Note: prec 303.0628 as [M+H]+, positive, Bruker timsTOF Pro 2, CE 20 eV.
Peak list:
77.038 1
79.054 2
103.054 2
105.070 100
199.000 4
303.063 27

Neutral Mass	302.0548
Precursor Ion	C15H15N2OS2+
Fragments	199.000 C7H7N2OS2+; 105.070 C8H9+
Formula	C15H14N2OS2
Rdbe	10
Groups	thioether, benzene ring, thiophene, pyrimidine
Smiles	Cn1c(SCCc2ccccc2)nc2ccsc2c1=O
